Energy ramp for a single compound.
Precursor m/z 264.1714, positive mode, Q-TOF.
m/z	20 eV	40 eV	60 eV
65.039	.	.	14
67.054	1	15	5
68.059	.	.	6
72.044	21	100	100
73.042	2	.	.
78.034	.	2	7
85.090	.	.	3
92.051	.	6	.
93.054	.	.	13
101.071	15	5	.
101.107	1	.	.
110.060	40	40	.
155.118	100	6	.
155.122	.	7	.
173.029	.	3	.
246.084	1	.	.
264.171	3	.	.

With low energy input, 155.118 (C8H15N2O+) is the prominent product ion; with high energy input, 72.044 (C3H6NO+) is.
ADDUCT	[M+H]+
FRAGMENTS	155.118 C8H15N2O+, 110.060 C6H8NO+, 101.071 C4H9N2O+, 72.044 C3H6NO+, 67.054 C5H7+, 65.039 C5H5+
FORMULA	C14H21N3O2
SMILES	Cc1cccc(OC2CCN(C(=O)N(C)C)CC2)n1
